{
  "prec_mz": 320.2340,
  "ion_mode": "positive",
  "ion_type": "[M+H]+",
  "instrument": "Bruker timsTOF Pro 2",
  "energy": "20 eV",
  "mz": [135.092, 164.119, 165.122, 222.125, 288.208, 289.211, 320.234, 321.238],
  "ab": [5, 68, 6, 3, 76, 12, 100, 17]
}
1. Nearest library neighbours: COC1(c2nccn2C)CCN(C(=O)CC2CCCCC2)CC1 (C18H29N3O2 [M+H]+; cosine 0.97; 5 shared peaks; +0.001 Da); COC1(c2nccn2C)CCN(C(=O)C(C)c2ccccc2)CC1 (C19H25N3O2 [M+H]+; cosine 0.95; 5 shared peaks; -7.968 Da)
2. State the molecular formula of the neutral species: C18H29N3O2
3. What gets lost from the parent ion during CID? CH4O (methanol) to 288.208
4. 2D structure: COC1(c2nccn2C)CCN(C(=O)CC(C)(C)C2CC2)CC1
